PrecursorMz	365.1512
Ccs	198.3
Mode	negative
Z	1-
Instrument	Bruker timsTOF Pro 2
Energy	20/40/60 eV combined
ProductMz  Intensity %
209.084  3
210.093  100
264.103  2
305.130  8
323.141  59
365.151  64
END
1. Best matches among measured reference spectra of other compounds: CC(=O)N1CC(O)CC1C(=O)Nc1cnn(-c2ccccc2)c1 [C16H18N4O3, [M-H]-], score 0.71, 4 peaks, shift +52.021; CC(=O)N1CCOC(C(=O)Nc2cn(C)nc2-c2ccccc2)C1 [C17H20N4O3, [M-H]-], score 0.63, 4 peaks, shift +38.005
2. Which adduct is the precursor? [M-H]-
3. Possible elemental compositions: C11H26ClF3N6S (+1.2 ppm), C21H22N2O4 (+1.4 ppm), C11H24Cl2N10 (+6.1 ppm), C21H25ClF2O (+6.2 ppm); 82 CHNOPSFCl formulas within 10 ppm
4. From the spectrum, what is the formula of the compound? C21H22N2O4
5. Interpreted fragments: 323.141 C19H19N2O3-; 305.130 C19H17N2O2-; 210.093 C14H12NO-
6. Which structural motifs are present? amide, alcohol, benzene ring, pyrrolidine
7. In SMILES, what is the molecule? CC(=O)N1CC(O)CC1C(=O)Nc1cccc(-c2ccc3c(c2)CCO3)c1
8. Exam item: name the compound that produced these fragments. (2R,4R)-1-acetyl-N-[3-(2,3-dihydro-1-benzofuran-5-yl)phenyl]-4-hydroxypyrrolidine-2-carboxamide
